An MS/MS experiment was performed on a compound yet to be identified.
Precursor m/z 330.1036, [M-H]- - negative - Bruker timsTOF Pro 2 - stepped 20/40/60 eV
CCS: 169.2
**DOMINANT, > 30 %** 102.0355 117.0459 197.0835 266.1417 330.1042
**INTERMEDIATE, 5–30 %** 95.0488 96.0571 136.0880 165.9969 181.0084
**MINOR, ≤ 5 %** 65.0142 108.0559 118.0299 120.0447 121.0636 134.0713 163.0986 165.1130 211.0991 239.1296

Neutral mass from [M-H]-: 330.1036 + 1.0073 = 331.1109 Da.
The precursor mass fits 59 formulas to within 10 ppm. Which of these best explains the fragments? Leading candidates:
C15H17N5O2S +1.8 ppm, 100%
C13H22N3O3PS -3.2 ppm, 100%
C14H22ClN3O2S -3.8 ppm, 99%
Fragment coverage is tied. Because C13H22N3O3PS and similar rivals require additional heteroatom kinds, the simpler C15H17N5O2S is chosen (+1.8 ppm; RDBE 10).
Interpreting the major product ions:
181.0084 C7H5N2O2S-, loss of C8H11N3
165.9969 C7H4NO2S-, loss of C8H12N4
163.0986 C8H11N4-, loss of C7H5NO2S
136.0880 C7H10N3-, loss of C8H6N2O2S
117.0459 C7H5N2-, loss of C8H11N3O2S
102.0355 C7H4N-, loss of C8H12N4O2S
96.0571 C4H6N3-, loss of C11H10N2O2S
Cleaved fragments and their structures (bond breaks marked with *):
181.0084 *N(*)S(=O)(=O)c1ccccc1C#N
165.9969 *S(=O)(=O)c1ccccc1C#N
163.0986 *N1CCCC(c2n[nH]c(C)n2)C1
102.0355 *c1ccccc1C#N
Final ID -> c1cccc(C#N)c1S(=O)(=O)N1CCCC(c2n[nH]c(C)n2)C1 | C15H17N5O2S
Remember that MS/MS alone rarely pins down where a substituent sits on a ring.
